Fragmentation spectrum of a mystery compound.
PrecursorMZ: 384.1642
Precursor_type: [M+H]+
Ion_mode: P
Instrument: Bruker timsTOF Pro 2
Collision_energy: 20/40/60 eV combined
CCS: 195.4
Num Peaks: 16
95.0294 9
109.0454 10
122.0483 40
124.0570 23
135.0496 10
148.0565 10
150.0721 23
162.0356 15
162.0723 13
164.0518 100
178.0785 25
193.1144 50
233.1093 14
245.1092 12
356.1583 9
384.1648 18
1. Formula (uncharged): C20H19F2N5O
2. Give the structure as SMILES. CC1CN(c2ccccc2F)CCN1C(=O)c1cn(-c2ccc(F)cc2)nn1
